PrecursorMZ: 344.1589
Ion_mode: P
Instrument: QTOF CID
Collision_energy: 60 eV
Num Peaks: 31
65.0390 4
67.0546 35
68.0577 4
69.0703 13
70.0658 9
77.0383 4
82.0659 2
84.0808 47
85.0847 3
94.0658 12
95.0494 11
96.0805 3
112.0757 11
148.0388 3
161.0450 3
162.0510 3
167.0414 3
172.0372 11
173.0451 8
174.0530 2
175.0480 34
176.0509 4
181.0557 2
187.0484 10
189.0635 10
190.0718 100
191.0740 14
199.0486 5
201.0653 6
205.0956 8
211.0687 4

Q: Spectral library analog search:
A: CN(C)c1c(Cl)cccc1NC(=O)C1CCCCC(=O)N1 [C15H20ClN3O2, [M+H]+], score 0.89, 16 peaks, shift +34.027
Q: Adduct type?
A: [M+H]+
Q: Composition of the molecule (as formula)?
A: C16H20F3N3O2
Q: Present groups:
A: amide; lactam; aniline nitrogen; benzene ring; trifluoromethyl
Q: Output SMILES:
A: FC(F)(F)c1ccc(N(C)C)c(NC(=O)C2CCCCC(=O)N2)c1
